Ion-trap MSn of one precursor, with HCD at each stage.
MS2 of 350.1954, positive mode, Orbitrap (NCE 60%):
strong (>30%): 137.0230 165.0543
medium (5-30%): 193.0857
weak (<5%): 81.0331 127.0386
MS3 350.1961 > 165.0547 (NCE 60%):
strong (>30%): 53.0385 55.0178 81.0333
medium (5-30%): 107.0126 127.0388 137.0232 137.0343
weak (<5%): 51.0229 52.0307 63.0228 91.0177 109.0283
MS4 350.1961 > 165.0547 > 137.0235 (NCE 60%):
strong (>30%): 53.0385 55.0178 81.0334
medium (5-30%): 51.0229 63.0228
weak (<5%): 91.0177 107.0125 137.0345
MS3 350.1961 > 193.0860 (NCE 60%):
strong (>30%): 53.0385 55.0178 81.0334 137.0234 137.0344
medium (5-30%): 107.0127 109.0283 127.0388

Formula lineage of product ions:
C19H28NO5+ -(C10H19NO2)-> C9H9O3+ -(C2H4)-> C7H5O3+
C19H28NO5+ -(C8H15NO2)-> C11H13O3+
Question: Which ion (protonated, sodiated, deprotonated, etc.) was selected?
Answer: [M+H]+
Question: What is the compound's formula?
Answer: C19H27NO5
Question: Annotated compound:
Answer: ethyl 1-(3,4-diethoxybenzoyl)-3-piperidinecarboxylate
Question: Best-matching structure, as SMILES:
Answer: CCOC(=O)C1CCCN(C(=O)c2ccc(OCC)c(OCC)c2)C1
